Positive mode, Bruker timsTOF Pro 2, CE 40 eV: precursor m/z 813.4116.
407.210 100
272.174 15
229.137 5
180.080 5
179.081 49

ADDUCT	[2M+H]+
NEUTRAL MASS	406.2005
FORMULA	C23H26N4O3
RDBE	13
SMILES	Cc1cc(=O)c(C(=O)N2CCOCC2c2c(C)nn(Cc3ccccc3)c2C)c[nH]1
